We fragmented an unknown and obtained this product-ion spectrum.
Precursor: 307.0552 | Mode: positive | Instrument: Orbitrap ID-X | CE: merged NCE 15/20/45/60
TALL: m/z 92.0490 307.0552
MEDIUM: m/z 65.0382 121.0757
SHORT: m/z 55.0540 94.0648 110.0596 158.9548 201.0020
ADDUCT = [M+H]+
NEUTRAL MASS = 306.0480
FRAGMENTS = 121.0757 C7H9N2+, 92.0490 C6H6N+, 65.0382 C5H5+
FORMULA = C13H15BrN4
RDBE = 8
NAME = 3-({3-[(4-bromo-1H-pyrazol-1-yl)methyl]azetidin-1-yl}methyl)pyridine
SMILES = C1C(Cn2cc(Br)cn2)CN1Cc1cccnc1
